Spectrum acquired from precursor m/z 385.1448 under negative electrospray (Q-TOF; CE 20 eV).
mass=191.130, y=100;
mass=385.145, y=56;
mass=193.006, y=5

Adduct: [M-H]-
Neutral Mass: 386.1510
Formula: C20H23ClN4O2
Fragments: 193.006 C10H6ClO2-, 191.130 C10H15N4-
Rdbe: 11
Smiles: O=C(Cc1cc(Cl)cc2c1OCC2)N1CCCC(c2n[nH]c(C3CC3)n2)C1
